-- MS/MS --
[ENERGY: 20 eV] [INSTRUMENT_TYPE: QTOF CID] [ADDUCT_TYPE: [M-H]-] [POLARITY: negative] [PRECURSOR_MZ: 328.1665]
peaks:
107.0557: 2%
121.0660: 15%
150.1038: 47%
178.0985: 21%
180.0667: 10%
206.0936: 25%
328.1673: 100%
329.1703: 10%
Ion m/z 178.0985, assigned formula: C9H12N3O-. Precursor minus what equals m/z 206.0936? C8H10O. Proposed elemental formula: C18H23N3O3. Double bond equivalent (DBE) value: 9. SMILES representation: COc1cccc(COCC(=O)N2CCCC(c3ccn[nH]3)C2)c1.
